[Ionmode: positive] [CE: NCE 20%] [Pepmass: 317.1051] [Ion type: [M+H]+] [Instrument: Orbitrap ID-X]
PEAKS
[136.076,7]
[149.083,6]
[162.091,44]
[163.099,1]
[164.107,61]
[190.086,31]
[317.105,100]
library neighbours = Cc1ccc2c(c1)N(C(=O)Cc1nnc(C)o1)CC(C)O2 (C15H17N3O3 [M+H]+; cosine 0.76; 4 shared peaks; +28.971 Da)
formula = C17H17ClN2O2
precursor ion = C17H18ClN2O2+
fragments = 190.086 C11H12NO2+, 164.107 C10H14NO+, 162.091 C10H12NO+
smiles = c1c(OC)ccc2c1CCCN2C(=O)Nc1ccc(Cl)cc1
